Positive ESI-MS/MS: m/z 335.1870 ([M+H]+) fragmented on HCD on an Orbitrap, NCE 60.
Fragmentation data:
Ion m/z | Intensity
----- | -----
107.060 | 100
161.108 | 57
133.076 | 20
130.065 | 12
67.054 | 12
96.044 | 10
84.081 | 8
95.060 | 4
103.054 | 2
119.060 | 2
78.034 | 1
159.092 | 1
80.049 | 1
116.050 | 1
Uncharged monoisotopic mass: 334.1794
Precursor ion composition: C20H23N4O+
Product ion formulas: 161.108 C10H13N2+, 133.076 C8H9N2+, 107.060 C6H7N2+
Can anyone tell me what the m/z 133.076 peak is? C8H9N2+
Loss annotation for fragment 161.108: C10H10N2O
Provide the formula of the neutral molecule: C20H22N4O
Q: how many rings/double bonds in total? 12
What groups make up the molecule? amide; aniline nitrogen; nitrile; benzene ring; pyridine; pyrrolidine
Inferred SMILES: N#Cc1ccc(CCC(=O)NCC2CCCN2c2ccccn2)cc1
